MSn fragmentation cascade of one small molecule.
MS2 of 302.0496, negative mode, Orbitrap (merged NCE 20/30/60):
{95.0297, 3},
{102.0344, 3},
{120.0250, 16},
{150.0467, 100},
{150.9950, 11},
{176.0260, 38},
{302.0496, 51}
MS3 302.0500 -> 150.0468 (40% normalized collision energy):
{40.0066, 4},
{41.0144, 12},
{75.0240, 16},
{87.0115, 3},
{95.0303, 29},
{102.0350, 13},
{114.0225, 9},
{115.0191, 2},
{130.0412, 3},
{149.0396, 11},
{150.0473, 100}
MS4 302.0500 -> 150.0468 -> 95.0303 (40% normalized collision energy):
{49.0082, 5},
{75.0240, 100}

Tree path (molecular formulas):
C15H10ClFN3O- -(C8H5ClO)-> C7H5FN3- -(CHN3)-> C6H4F-
What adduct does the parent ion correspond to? [M-H]-
What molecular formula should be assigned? C15H11ClFN3O
Give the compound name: EDJ-MED-c8e7a002-13
Inferred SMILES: O=C(Cc1cccc(Cl)c1)Nc1n[nH]c2cccc(F)c12
